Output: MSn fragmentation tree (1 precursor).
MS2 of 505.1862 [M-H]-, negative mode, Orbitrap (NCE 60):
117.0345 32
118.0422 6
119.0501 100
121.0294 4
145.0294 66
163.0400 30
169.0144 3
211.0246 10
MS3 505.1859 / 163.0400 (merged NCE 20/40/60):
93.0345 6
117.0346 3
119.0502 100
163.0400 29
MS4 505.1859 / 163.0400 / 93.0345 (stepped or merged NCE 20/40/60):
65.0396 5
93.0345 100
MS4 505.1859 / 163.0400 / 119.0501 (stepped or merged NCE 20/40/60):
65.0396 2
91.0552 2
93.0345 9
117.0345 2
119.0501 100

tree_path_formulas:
C29H29O8-, minus C20H22O5 gives C9H7O3-, minus C3H2O2 gives C6H5O-
C29H29O8-, minus C20H22O5 gives C9H7O3-, minus CO2 gives C8H7O-
{"formula": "C29H30O8", "np_class": "Shikimates and Phenylpropanoids; Lignans; Furanoid lignans", "smiles": "C(OC(=O)C=Cc1ccc(O)cc1)C1C(Cc2ccc(O)c(OC)c2)COC1c1ccc(O)c(OC)c1", "name": "Lariciresinol p-coumarate"}
